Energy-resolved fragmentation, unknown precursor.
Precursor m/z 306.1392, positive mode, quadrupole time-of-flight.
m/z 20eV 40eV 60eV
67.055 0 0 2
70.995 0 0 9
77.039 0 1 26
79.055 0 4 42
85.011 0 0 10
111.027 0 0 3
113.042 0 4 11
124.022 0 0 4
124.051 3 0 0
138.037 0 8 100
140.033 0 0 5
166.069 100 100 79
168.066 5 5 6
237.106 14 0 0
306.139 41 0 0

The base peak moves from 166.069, C9H12NS+, at the lowest energy to 138.037, C7H8NS+, at the highest.
Adduct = [M+H]+
Fragments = 237.106 C12H17N2OS+, 166.069 C9H12NS+, 138.037 C7H8NS+
Formula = C14H19N5OS
Smiles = CC(NC(=O)CCn1cncn1)c1nc2c(s1)CCCC2
Name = N-[1-(4,5,6,7-tetrahydro-1,3-benzothiazol-2-yl)ethyl]-3-(1H-1,2,4-triazol-1-yl)propanamide
